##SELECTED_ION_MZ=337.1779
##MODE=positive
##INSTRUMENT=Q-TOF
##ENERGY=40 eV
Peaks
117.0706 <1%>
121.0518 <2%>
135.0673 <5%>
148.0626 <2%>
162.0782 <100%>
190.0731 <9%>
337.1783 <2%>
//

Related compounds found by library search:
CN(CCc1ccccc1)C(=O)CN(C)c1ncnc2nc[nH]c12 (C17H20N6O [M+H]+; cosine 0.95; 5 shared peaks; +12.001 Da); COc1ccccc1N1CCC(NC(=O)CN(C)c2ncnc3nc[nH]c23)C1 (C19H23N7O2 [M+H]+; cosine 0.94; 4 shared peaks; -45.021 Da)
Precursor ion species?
[M+H]+
Possible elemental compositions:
C12H25ClF4N4 (+0.7 ppm), C17H24F4O2 (-1.8 ppm), C18H20N6O (+2.3 ppm), C14H25F5O3 (-5.2 ppm); 39 CHNOPSFCl formulas within 10 ppm
Which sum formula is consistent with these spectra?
C18H20N6O
Double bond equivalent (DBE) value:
12
Any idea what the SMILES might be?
CN(CC(=O)N(C)C1Cc2ccccc2C1)c1ncnc2nc[nH]c12
